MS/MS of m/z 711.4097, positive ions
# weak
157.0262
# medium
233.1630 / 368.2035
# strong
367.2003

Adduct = [2M+Na]+
Neutral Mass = 344.2100
Formula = C20H28N2O3
Groups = amide; phenol; benzene ring
Smiles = Cc1ccc(O)c(C(=O)N2CCCN(C(=O)CC3CCCC3)CC2)c1
Instrument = Bruker timsTOF Pro 2
Collision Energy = stepped 20/40/60 eV
Ccs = 260.2
